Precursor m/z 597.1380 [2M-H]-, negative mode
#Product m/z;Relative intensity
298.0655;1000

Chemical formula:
C14H15ClFNO3
Q: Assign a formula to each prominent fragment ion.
298.0655 C14H14ClFNO3-
Instrument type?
Bruker timsTOF Pro 2
CE:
20 eV
Collision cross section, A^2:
235.1
